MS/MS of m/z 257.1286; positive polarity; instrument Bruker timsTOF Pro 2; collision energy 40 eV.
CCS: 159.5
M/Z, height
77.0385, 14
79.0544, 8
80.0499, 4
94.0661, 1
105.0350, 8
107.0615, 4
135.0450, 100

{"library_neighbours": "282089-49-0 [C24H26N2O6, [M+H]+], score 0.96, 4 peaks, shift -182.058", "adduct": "[M+H]+", "formula": "C15H16N2O2", "precursor_ion": "C15H17N2O2+", "fragments": "135.0450 C8H7O2+, 79.0544 C6H7+, 77.0385 C6H5+", "smiles": "CC(NCc1ccc2c(c1)OCO2)c1ccncc1"}
